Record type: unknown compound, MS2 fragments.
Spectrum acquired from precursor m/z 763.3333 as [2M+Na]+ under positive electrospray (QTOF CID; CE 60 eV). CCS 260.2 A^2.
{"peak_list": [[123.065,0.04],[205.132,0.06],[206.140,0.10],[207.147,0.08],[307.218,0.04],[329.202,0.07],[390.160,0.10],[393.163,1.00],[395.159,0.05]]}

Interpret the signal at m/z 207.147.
C10H20N2NaO+
Which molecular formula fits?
C18H27FN2O3S
What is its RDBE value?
6
Structure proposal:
Cc1ccc(CS(=O)(=O)N2CCCC(CNC(=O)C(C)C)C2)c(F)c1
Chemical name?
N-({1-[(2-fluoro-4-methylphenyl)methanesulfonyl]piperidin-3-yl}methyl)-2-methylpropanamide
